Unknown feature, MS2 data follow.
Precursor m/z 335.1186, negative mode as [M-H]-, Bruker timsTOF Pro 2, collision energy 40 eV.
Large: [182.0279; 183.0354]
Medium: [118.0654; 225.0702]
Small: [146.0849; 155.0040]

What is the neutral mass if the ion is [M-H]-? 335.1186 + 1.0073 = 336.1259 Da.
Candidates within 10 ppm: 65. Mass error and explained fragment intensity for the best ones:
C15H26ClO4P +0.5 ppm, 100%
C15H20N4O3S +0.8 ppm, 100%
C16H21N2O4P +5.9 ppm, 100%
The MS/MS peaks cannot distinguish C15H20N4O3S from C15H26ClO4P. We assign C15H20N4O3S (+0.8 ppm error, RDBE 8).
Interpretation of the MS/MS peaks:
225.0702 C10H13N2O2S-, loss of C5H6N2O
182.0279 C8H8NO2S-, loss of C7H11N3O
These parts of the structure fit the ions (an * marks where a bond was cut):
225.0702 *CN(C)C(C)c1ccc(S(N)(=O)=O)cc1
182.0279 *C(C)c1ccc(S(N)(=O)=O)cc1
Structure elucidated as S(N)(=O)(=O)c1ccc(C(C)N(C)Cc2nc(C3CC3)no2)cc1; its formula is C15H20N4O3S.
